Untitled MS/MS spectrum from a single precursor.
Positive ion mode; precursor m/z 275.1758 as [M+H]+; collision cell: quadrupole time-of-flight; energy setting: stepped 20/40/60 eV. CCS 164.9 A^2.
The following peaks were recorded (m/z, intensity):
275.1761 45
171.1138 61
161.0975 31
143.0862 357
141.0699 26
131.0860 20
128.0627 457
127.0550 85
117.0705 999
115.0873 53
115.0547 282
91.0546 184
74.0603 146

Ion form [M+H]+; neutral M computed as 275.1758 - 1.0073 = 274.1685.
Only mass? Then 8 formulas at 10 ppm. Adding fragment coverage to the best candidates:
C9H22N8S -1.1 ppm, 9%
C16H22N2O2 +1.4 ppm, 99%
C13H23FN2O3 -2.7 ppm, 10%
C9H19FN8O +7.1 ppm, 49%
Peak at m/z 171.1138: consistent with C8H15N2O2+ from C16H22N2O2, impossible for C9H19FN8O.
Formula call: C16H22N2O2 | +1.4 ppm | RDBE 7
How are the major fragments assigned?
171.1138 C8H15N2O2+, loss of C8H8
143.0862 C11H11+, loss of C5H12N2O2
128.0627 C10H8+, loss of C6H15N2O2
127.0550 C10H7+, loss of C6H16N2O2
117.0705 C9H9+, loss of C7H14N2O2
115.0873 C5H11N2O+, loss of C11H12O
115.0547 C9H7+, loss of C7H16N2O2
91.0546 C7H7+, loss of C9H16N2O2; benzyl/tropylium
74.0603 C3H8NO+, loss of C13H15NO
Structure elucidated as C=CC(C)NC(=O)NC1CCOC(c2ccccc2)C1; its formula is C16H22N2O2.
